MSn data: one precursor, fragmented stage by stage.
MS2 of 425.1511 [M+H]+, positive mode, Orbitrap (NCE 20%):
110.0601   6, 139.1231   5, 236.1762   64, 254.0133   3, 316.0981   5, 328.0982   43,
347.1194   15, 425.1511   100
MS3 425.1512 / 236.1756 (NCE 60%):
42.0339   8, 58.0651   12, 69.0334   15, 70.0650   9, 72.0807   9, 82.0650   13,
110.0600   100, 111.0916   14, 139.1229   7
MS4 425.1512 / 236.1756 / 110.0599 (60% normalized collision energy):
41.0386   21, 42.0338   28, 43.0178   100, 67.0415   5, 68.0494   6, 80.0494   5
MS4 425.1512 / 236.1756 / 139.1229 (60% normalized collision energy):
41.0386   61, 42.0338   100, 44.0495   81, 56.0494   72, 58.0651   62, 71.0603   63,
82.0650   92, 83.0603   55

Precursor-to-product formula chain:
C20H27Cl2N4O2+, minus C7H5Cl2NO gives C13H22N3O+, minus C7H14N2 gives C6H8NO+
C20H27Cl2N4O2+, minus C7H5Cl2NO gives C13H22N3O+, minus C5H7NO gives C8H15N2+
{"formula": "C20H26Cl2N4O2", "smiles": "Cc1nc(CN2CCCN(C(C)C(=O)Nc3cccc(Cl)c3Cl)CC2)oc1C"}
